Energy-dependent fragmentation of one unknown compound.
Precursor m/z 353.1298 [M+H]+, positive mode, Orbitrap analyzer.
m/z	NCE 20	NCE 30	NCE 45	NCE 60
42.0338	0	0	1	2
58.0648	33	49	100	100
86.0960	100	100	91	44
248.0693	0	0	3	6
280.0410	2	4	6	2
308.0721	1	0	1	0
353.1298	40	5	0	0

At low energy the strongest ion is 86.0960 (C5H12N+), but at high energy 58.0648 (C3H8N+) outgrows it.
Fragments: 86.0960 C5H12N+; 58.0648 C3H8N+
Formula: C18H19F3N2S
Class: Benzothiazines / Phenothiazines
Smiles: CN(C)CCCN1c2ccccc2Sc2ccc(C(F)(F)F)cc21
Name: triflupromazine
